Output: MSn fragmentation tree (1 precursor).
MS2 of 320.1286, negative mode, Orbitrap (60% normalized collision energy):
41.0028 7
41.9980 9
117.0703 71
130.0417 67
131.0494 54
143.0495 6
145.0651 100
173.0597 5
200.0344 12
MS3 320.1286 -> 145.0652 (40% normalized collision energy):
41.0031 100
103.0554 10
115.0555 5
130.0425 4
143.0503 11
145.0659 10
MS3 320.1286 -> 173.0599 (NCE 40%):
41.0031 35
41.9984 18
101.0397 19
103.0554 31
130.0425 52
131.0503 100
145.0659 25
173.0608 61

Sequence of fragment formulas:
C20H18NO3- -(C10H9NO2)-> C10H9O-
C20H18NO3- -(C9H9NO)-> C11H9O2-
Which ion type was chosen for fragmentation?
[M-H]-
What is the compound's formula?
C20H19NO3
Please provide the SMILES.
CC(=O)C1=C(O)C(=O)N(C(C)c2ccccc2)C1c1ccccc1
